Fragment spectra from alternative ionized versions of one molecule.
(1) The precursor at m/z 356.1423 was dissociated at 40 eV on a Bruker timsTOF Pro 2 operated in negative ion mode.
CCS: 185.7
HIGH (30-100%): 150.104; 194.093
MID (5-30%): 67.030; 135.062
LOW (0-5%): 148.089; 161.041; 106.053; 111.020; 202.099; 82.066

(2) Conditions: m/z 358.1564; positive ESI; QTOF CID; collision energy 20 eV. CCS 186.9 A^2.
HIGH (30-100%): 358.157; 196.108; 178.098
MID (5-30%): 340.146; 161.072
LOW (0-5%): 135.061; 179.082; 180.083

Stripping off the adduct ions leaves 357.1496 from 356.1423 as [M-H]-, 357.1491 from 358.1564 as [M+H]+.
Determine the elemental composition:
C19H20FN3O3
Write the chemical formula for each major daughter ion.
from the [M+H]+ precursor, 340.146 C19H19FN3O2+; 196.108 C9H14N3O2+
Compound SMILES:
O=C(O)c1cn[nH]c1C1CCCCN1C(=O)CC=Cc1ccc(F)cc1
